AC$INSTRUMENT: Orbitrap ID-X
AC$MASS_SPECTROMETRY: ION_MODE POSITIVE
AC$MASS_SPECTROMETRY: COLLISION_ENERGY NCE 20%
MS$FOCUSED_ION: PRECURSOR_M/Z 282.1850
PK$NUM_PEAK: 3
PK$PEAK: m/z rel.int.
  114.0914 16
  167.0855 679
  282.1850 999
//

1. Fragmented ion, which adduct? [M+H]+
2. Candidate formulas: C9H21F2N7O (+0.6 ppm), C19H23NO (-0.9 ppm), C11H27N3O3S (+1.5 ppm), C11H25ClFN5 (-1.9 ppm), C16H24FNO2 (-4.9 ppm); 7 CHNOPSFCl formulas within 5 ppm
3. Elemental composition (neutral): C19H23NO
4. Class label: Diphenylmethanes
5. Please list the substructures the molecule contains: tertiary amine, benzene ring, piperidine
6. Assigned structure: CN1CCC(OC(c2ccccc2)c2ccccc2)CC1
7. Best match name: diphenylpyraline
